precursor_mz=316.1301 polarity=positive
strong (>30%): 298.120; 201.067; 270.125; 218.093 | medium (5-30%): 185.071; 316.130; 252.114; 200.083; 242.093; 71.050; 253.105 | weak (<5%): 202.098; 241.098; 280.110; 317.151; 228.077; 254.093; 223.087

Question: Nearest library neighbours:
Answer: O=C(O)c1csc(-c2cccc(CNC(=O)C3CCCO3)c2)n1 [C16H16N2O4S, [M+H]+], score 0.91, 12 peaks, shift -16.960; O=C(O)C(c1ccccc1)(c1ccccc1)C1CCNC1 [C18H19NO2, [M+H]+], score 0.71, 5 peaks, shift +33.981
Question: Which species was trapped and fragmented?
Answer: [M+H]+
Question: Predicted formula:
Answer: C16H17N3O4
Question: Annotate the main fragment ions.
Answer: 298.120 C16H16N3O3+; 270.125 C15H16N3O2+; 201.067 C11H9N2O2+
Question: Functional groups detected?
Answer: carboxylic acid, amide, benzene ring, pyrazole
Question: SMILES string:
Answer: O=C(O)c1ccn(-c2cccc(CNC(=O)C3CCCO3)c2)n1
Question: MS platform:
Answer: Bruker timsTOF Pro 2
Question: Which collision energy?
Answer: 20 eV
Question: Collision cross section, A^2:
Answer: 172.2
